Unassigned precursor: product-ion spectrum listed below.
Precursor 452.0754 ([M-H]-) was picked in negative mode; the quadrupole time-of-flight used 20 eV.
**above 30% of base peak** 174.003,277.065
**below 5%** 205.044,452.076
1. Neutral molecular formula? C19H20FN3O5S2
2. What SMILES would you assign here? C(CC(=O)OC(C)c1nc2sc(C)c(C)c2c(=O)[nH]1)NS(=O)(=O)c1ccccc1F
